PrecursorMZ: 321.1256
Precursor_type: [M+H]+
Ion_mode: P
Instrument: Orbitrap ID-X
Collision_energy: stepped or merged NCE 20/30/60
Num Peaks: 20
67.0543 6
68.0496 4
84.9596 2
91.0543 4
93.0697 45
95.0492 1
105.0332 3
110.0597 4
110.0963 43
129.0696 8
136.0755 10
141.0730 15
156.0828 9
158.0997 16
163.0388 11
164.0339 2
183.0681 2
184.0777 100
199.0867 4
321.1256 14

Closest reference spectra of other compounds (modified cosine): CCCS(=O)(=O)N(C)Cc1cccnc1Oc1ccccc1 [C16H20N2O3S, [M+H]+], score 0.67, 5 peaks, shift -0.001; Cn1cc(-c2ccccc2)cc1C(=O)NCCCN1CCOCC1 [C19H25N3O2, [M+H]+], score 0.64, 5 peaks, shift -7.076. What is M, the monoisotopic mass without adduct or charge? 320.1195. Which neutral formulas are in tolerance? C10H21N6O2PS (-0.3 ppm), C19H16F4 (-1.5 ppm), C16H17FN2O4 (+3.4 ppm), C16H20N2O3S (-3.6 ppm), C12H16N8OS (+4.8 ppm); 28 CHNOPSFCl formulas within 5 ppm. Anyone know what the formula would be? C16H20N2O3S. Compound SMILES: CSC1CC2CCC(C1)N2C(=O)Nc1ccc2c(c1)OCO2.
